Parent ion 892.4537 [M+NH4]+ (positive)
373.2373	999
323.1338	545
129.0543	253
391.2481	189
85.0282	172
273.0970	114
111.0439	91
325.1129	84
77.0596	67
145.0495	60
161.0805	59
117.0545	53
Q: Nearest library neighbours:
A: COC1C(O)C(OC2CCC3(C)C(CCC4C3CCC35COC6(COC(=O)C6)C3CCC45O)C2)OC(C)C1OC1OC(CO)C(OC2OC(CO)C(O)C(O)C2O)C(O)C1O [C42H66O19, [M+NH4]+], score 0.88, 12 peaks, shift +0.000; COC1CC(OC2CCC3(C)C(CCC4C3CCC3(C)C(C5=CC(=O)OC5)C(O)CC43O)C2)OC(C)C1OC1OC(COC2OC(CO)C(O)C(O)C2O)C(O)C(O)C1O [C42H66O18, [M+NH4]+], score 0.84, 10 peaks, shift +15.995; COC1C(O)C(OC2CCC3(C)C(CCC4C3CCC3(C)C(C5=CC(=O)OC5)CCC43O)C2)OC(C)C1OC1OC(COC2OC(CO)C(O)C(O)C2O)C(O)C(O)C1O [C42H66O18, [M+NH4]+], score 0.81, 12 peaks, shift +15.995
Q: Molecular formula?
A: C42H66O19
Q: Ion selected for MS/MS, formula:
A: C42H70NO19+
Q: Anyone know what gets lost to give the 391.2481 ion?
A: C19H35NO14
Q: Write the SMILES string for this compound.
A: COC1C(O)C(OC2CCC3(C)C(CCC45CCC6C7(COC(=O)C7)OC4(O)C6(C)CCC35)C2)OC(C)C1OC1OC(CO)C(OC2OC(CO)C(O)C(O)C2O)C(O)C1O
Q: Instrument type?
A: Orbitrap ID-X
Q: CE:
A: NCE 15
